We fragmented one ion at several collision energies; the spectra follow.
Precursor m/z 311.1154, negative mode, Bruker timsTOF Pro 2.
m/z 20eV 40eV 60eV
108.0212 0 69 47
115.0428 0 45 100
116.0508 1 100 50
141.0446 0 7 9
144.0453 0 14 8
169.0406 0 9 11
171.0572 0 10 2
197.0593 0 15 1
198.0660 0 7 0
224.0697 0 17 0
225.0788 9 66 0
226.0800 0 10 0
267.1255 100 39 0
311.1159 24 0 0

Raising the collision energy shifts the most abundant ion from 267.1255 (C15H15N4O-) to 115.0428 (C8H5N-).
Adduct: [M-H]-
Fragments: 267.1255 C15H15N4O-, 225.0788 C12H9N4O-, 169.0406 C10H5N2O-, 144.0453 C9H6NO-, 116.0508 C8H6N-, 115.0428 C8H5N-, 108.0212 C4H2N3O-
Formula: C16H16N4O3
Smiles: O=C(O)C(C)(C)n1cc(NC(=O)c2cccc(CC#N)c2)cn1
